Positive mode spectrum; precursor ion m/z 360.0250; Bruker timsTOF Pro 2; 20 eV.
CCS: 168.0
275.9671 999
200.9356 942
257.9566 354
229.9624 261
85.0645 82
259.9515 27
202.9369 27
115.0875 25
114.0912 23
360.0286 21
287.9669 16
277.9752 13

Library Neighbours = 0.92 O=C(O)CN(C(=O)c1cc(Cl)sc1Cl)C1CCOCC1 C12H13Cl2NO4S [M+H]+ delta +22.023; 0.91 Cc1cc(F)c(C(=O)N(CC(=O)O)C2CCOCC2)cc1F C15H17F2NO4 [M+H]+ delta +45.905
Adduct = [M+H]+
Formula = C14H15BrFNO4
Fragments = 275.9671 C9H8BrFNO3+, 257.9566 C9H6BrFNO2+, 229.9624 C8H6BrFNO+, 200.9356 C7H3BrFO+, 85.0645 C5H9O+
Name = 2-[1-(5-bromo-2-fluorophenyl)-N-(oxan-4-yl)formamido]acetic acid
Smiles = O=C(O)CN(C(=O)c1cc(Br)ccc1F)C1CCOCC1
